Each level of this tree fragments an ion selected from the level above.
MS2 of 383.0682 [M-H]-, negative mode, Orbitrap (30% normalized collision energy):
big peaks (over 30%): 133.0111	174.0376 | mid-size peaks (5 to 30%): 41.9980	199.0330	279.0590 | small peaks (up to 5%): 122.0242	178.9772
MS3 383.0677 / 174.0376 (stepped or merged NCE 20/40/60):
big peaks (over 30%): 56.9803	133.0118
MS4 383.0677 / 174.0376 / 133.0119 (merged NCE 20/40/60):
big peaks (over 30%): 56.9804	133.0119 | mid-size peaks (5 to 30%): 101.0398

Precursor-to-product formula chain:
C17H14F3N2O3S-, minus C10H8FNOS gives C7H6F2NO2-
formula	C17H15F3N2O3S
smiles	Cc1nc(-c2ccccc2)c(C(=O)N2CC(C(=O)O)C(C(F)(F)F)C2)s1
